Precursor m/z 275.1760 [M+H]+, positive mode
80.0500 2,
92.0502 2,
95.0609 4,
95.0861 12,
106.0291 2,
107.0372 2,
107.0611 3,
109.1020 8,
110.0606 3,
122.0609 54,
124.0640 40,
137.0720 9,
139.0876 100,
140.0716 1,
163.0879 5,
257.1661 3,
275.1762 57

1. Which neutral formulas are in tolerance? C9H22N8S (-0.3 ppm), C16H22N2O2 (+2.2 ppm), C14H27O3P (-3.9 ppm), C11H23ClN6 (+5.3 ppm), C9H19FN8O (+7.8 ppm); 8 CHNOPSFCl formulas within 10 ppm
2. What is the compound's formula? C16H22N2O2
3. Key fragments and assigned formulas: 163.0879 C9H11N2O+; 139.0876 C7H11N2O+; 137.0720 C7H9N2O+; 124.0640 C6H8N2O+; 122.0609 C7H8NO+; 109.1020 C8H13+; 95.0861 C7H11+; 95.0609 C5H7N2+
4. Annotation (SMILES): COc1cncc(CNC(=O)CC2CC3CCC2C3)c1
5. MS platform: Bruker timsTOF Pro 2
6. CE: 40 eV
7. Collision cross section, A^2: 173.2
